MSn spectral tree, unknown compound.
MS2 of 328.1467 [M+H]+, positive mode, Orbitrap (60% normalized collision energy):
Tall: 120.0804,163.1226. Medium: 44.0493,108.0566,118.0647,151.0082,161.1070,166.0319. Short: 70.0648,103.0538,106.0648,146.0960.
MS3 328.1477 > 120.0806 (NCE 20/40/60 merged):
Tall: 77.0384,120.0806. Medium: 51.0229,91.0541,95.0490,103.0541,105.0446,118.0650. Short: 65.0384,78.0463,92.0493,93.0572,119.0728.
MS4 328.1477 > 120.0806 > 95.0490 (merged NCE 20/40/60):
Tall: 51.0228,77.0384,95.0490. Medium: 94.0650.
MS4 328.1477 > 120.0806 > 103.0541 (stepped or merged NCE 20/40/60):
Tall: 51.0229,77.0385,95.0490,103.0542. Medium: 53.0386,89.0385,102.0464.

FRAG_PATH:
C18H22N3OS+ -(C10H12N2OS)-> C8H10N+ -(H3N)-> C8H7+
FORMULA: C18H21N3OS
SMILES: COc1ccc(NC(=S)N2CCN(c3ccccc3)CC2)cc1
